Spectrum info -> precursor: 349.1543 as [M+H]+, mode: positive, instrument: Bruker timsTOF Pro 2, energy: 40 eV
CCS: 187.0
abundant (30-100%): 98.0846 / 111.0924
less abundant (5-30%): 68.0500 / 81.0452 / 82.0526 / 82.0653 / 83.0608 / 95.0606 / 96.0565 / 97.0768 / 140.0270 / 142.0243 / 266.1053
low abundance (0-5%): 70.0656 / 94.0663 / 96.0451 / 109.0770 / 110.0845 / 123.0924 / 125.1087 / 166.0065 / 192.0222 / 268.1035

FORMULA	C16H21ClN6O
RDBE	9
SMILES	Cn1nncc1CN1CCN(CC(=O)Nc2ccccc2Cl)CC1
